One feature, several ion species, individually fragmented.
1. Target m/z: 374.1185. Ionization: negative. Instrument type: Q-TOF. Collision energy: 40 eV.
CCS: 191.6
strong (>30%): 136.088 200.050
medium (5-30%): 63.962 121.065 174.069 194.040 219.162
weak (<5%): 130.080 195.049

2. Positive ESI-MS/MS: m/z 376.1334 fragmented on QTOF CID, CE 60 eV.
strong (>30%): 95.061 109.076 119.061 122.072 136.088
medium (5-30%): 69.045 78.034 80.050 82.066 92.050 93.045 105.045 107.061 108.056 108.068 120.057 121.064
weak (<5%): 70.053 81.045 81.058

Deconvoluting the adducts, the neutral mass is 375.1258 from 374.1185 as [M-H]-, 375.1261 from 376.1334 as [M+H]+.
So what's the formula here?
C18H21N3O4S
Label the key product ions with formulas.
from the [M-H]- precursor, 200.050 C7H10N3O2S-, 174.069 C6H12N3OS-, 136.088 C7H10N3-, 121.065 C8H9O-, 63.962 O2S-
Structure, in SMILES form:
Cn1cc(NS(=O)(=O)c2cc(C(=O)O)cc3c2CCCC3)c(C2CC2)n1
Proposed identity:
4-[(3-cyclopropyl-1-methyl-1H-pyrazol-4-yl)sulfamoyl]-5,6,7,8-tetrahydronaphthalene-2-carboxylic acid
